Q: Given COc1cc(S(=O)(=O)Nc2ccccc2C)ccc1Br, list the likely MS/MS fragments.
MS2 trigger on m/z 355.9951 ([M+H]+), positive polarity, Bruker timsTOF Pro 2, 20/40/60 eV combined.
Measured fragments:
90.048,"89"|106.065,"348"|106.068,"76"|107.073,"1000"|122.060,"103"|129.025,"112"|154.946,"80"
CCS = 164.3
